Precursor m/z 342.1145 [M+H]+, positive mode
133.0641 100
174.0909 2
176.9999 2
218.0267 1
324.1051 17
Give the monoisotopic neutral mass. 341.1086. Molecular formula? C19H19NO3S. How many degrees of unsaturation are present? 11. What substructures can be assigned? amide, alcohol, benzene ring, furan, thiophene. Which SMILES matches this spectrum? Cc1ccc(C(=O)NCC(O)c2cc(-c3ccco3)cs2)c(C)c1. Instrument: Orbitrap ID-X. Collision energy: 20% (normalized).
